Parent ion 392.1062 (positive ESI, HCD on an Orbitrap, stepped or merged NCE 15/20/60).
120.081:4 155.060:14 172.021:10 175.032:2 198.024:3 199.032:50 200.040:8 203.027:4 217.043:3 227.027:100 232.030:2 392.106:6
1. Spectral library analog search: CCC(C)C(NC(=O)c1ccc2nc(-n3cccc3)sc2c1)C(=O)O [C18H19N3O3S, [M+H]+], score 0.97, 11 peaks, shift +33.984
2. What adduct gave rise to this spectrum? [M+H]+
3. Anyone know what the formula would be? C21H17N3O3S
4. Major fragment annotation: 227.027 C12H7N2OS+, 200.040 C11H8N2S+, 199.032 C11H7N2S+
5. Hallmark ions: 120.081 = phenylalanine immonium
6. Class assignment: Amino acids, peptides, and analogues
7. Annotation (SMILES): O=C(NC(Cc1ccccc1)C(=O)O)c1ccc2nc(-n3cccc3)sc2c1
